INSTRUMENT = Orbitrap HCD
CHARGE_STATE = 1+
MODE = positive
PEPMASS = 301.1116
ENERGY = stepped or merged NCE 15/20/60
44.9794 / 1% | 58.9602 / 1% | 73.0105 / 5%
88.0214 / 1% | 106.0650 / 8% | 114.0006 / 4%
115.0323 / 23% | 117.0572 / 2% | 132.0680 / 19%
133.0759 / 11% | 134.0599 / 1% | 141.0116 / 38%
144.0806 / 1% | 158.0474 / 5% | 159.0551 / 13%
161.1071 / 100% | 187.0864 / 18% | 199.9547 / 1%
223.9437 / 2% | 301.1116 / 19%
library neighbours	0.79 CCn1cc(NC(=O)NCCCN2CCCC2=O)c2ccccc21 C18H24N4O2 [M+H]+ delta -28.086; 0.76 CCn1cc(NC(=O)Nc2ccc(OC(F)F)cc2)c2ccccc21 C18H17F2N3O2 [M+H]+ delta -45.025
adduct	[M+H]+
candidate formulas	C15H16N4OS (-0.5 ppm), C14H18ClFN2O2 (+0.8 ppm), C12H14F2N4O3 (+3.1 ppm); 20 CHNOPSFCl formulas within 5 ppm
formula	C15H16N4OS
precursor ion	C15H17N4OS+
fragments	161.1071 C10H13N2+; 141.0116 C5H5N2OS+; 115.0323 C4H7N2S+
smiles	CCn1cc(NC(=O)Nc2nc(C)cs2)c2ccccc21
